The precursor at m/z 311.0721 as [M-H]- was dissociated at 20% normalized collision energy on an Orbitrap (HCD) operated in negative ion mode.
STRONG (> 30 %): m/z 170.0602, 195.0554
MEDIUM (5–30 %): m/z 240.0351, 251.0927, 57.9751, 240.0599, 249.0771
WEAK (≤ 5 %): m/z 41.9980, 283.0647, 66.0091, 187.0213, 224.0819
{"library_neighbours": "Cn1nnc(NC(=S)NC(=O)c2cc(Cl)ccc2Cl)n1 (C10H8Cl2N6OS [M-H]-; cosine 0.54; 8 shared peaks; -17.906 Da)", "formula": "C14H12N6OS", "precursor_ion": "C14H11N6OS-", "fragments": "170.0602 C11H8NO-, 57.9751 CNS-, 41.9980 CNO-", "rdbe": "12", "groups": "amide, benzene ring", "name": "N-[(2-methyltetrazol-5-yl)carbamothioyl]naphthalene-2-carboxamide", "smiles": "Cn1nnc(NC(=S)NC(=O)c2ccc3ccccc3c2)n1"}
